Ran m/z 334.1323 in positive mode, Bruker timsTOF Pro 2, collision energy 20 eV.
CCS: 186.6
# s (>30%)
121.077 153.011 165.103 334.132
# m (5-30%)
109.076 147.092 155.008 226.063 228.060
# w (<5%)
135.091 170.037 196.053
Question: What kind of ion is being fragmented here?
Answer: [M+H]+
Question: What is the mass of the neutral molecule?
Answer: 333.1244
Question: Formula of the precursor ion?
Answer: C17H21ClN3O2+
Question: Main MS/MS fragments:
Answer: 165.103 C9H13N2O+; 153.011 C8H6ClO+; 121.077 C7H9N2+
Question: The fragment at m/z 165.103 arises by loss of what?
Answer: C8H8ClNO
Question: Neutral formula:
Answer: C17H20ClN3O2
Question: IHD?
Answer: 9
Question: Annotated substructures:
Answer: amide; benzene ring; pyrazole; aryl chloride
Question: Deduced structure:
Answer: Cc1ccc(C(=O)NC2CCOC(c3ccnn3C)C2)c(Cl)c1
